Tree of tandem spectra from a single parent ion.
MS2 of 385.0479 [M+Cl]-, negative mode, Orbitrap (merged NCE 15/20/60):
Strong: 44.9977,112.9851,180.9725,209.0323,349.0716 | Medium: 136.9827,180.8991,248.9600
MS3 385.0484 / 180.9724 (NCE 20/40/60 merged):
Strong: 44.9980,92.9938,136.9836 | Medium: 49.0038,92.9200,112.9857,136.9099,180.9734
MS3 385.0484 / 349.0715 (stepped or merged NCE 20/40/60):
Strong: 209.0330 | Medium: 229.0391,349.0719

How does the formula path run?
C16H10ClF4N4O-, minus ClH gives C16H9F4N4O-
Which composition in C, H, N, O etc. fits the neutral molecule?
C16H10F4N4O
Resolved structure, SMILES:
O=C(Nc1ccncc1)c1cnn(-c2ccccc2F)c1C(F)(F)F
